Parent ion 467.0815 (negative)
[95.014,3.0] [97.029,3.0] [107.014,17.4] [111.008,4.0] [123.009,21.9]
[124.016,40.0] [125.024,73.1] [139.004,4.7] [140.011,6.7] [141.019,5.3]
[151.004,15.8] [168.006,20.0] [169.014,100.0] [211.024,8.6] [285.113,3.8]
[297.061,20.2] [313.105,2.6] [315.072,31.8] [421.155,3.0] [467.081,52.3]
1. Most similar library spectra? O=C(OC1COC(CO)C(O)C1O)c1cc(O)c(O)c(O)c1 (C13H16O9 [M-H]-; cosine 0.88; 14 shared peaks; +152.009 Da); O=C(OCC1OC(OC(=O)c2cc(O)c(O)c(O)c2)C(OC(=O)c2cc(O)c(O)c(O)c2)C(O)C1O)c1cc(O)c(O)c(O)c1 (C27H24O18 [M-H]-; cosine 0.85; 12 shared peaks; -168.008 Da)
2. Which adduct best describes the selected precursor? [M-H]-
3. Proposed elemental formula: C20H20O13
4. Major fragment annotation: 169.014 C7H5O5-; 125.024 C6H5O3-; 124.016 C6H4O3-
5. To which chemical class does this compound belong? Benzene and substituted derivatives / Benzoic acids and derivatives
6. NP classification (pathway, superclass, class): Shikimates and Phenylpropanoids; Phenolic acids (C6-C1); Gallotannins
7. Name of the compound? Ginnalin a
8. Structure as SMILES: O=C(OCC1OCC(OC(=O)c2cc(O)c(O)c(O)c2)C(O)C1O)c1cc(O)c(O)c(O)c1
9. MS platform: Orbitrap ID-X
10. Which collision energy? merged NCE 20/45/60
